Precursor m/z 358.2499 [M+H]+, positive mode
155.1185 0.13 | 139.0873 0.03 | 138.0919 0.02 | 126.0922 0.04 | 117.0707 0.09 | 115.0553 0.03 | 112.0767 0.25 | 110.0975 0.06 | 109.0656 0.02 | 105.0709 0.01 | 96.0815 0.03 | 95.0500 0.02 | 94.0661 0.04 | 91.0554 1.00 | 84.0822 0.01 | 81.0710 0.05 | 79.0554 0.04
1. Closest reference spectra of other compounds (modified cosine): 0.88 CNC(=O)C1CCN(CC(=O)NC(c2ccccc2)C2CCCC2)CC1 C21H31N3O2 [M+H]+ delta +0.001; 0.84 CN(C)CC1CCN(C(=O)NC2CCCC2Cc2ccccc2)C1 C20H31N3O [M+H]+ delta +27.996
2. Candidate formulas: C12H33FN7O2P (+2.5 ppm), C21H31N3O2 (+2.8 ppm), C18H35ClF3N (+4.5 ppm), C16H31F4N3O (+6.4 ppm), C14H28FN9O (+7.1 ppm); 21 CHNOPSFCl formulas within 10 ppm
3. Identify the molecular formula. C21H31N3O2
4. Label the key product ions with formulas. 155.1185 C8H15N2O+, 112.0767 C6H10NO+, 91.0554 C7H7+
5. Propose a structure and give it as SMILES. NC(=O)CC1CCN(CC(=O)NC(c2ccccc2)C2CCCC2)CC1
6. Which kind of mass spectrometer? Bruker timsTOF Pro 2
7. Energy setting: 60 eV
8. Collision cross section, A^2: 198.9
